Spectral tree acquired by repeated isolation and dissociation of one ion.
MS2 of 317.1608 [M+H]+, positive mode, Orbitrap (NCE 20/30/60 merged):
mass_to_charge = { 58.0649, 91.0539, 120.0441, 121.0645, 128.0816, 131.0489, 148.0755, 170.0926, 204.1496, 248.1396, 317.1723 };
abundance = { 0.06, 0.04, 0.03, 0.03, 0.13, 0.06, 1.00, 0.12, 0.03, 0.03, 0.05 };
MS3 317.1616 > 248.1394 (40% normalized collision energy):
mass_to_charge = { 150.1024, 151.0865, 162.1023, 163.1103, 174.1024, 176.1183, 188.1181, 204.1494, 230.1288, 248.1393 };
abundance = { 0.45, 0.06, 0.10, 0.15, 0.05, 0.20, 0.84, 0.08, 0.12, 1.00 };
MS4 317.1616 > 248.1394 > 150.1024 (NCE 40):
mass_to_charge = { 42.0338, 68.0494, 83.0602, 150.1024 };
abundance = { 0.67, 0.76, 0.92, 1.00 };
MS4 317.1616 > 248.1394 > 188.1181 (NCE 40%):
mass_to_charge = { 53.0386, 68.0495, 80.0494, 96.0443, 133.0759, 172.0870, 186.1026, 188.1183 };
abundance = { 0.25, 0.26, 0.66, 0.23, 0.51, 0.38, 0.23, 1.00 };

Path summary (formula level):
C16H21N4O3+ -(C3H3NO)-> C13H18N3O2+ -(C5H6O2)-> C8H12N3+
C16H21N4O3+ -(C3H3NO)-> C13H18N3O2+ -(C2H4O2)-> C11H14N3+
FORMULA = C16H20N4O3
SMILES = CC(=O)NC(C)(C)c1noc(C2NCCOc3ccccc32)n1
